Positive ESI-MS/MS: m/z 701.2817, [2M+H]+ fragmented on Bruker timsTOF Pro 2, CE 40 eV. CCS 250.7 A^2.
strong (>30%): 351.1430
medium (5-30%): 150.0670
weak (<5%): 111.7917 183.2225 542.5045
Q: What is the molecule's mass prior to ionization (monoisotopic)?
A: 350.1354
Q: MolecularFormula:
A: C17H17F3N4O
Q: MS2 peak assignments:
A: 351.1430 C17H18F3N4O+
